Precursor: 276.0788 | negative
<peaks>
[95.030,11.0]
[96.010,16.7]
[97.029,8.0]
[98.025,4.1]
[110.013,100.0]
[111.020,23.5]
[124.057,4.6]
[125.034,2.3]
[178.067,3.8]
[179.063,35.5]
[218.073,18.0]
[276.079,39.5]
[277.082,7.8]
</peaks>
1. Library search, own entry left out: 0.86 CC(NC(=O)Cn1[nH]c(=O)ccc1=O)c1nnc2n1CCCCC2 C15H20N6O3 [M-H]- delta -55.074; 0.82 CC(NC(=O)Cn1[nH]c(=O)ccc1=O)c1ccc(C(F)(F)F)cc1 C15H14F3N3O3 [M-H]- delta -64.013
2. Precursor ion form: [M-H]-
3. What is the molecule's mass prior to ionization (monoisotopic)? 277.0863
4. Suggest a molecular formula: C13H12FN3O3
5. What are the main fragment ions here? 124.057 C7H7FN-, 110.013 C4H2N2O2-, 96.010 C4H2NO2-, 95.030 C6H4F-
6. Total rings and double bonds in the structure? 9
7. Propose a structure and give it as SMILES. O=C(Cn1[nH]c(=O)ccc1=O)NCc1cccc(F)c1
8. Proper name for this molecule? 2-(3,6-dioxo-1,2,3,6-tetrahydropyridazin-1-yl)-N-[(3-fluorophenyl)methyl]acetamide
9. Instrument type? Bruker timsTOF Pro 2
10. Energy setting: 20 eV
11. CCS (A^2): 163.8
